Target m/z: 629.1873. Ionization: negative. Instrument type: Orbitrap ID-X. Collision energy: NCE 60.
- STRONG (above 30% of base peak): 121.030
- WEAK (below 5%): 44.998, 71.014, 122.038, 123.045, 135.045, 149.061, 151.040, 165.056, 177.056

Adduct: [M+HCOO]-
Formula: C30H32O12
Smiles: C1(O)C(O)C(COC(=O)c2ccccc2)OC(OC23CC4C5(O)CC2(C)OC(O5)C43COC(=O)c2ccccc2)C1O
Name: Benzoylpaeoniflorin
